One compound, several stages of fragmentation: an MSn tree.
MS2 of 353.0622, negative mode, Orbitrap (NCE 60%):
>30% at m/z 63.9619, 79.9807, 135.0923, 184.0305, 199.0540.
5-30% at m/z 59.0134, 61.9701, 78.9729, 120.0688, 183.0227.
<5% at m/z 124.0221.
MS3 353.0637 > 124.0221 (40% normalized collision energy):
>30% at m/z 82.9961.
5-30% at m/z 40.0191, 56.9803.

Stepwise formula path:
C15H17N2O4S2- -(C9H11NO4S)-> C6H6NS-
Ion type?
[M-H]-
Q: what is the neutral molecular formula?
C15H18N2O4S2
SMILES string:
CN(C)c1cccc(S(=O)(=O)NC(CC(=O)O)c2cccs2)c1
